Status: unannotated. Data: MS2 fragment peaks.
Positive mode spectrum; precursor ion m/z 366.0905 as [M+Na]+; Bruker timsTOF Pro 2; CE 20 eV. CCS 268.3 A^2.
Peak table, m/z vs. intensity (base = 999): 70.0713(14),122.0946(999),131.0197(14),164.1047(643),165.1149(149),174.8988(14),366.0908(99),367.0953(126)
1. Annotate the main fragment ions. 164.1047 C8H15NNaO+, 122.0946 C6H13NNa+
2. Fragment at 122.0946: C6H13NNa+
3. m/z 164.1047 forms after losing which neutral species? C8H7ClO2S
4. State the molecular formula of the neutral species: C16H22ClNO3S
5. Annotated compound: 2-[1-(4-chlorophenyl)ethanesulfonyl]-1-(4-methylpiperidin-1-yl)ethan-1-one
6. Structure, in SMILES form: CC1CCN(C(=O)CS(=O)(=O)C(C)c2ccc(Cl)cc2)CC1
